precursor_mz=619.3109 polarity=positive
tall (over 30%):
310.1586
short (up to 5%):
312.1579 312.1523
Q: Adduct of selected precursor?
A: [2M+H]+
Q: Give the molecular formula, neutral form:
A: C15H23N3O2S
Q: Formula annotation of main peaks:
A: 310.1586 C15H24N3O2S+
Q: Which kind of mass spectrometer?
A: Bruker timsTOF Pro 2
Q: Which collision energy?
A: 20 eV
Q: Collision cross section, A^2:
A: 247.2
